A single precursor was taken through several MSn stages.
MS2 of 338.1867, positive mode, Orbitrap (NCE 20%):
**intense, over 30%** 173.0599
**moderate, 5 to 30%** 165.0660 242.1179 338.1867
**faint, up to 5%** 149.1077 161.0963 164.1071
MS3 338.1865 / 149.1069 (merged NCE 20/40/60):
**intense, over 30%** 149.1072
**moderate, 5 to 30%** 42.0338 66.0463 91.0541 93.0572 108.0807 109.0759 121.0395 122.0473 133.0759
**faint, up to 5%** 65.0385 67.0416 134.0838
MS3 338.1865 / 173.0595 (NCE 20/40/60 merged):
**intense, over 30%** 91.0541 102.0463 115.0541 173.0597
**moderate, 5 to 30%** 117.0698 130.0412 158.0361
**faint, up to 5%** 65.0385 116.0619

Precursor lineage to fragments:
C20H24N3O2+, minus C11H11NO2 gives C9H13N2+
C20H24N3O2+, minus C9H15N3 gives C11H9O2+
Q: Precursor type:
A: [M+H]+
Q: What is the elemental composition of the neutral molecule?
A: C20H23N3O2
Q: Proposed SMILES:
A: CCc1ccc2occ(C(=O)N3CCCC3c3cn(C)nc3C)c2c1
